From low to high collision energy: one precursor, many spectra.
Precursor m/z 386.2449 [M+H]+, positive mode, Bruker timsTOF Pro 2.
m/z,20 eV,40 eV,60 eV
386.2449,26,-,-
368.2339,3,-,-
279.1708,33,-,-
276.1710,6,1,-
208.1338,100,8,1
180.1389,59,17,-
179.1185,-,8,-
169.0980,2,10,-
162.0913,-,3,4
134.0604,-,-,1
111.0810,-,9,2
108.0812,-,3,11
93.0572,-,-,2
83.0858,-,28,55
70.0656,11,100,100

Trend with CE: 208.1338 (C12H18NO2+) dominant early, 70.0656 (C4H8N+) dominant late.
{"fragments": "279.1708 C15H23N2O3+; 208.1338 C12H18NO2+; 180.1389 C11H18NO+; 169.0980 C8H13N2O2+; 108.0812 C7H10N+; 83.0858 C6H11+; 70.0656 C4H8N+", "formula": "C22H31N3O3", "smiles": "CN(C(=O)CCNC(=O)C1CCCN1C(=O)C1CCCCC1)c1ccccc1"}
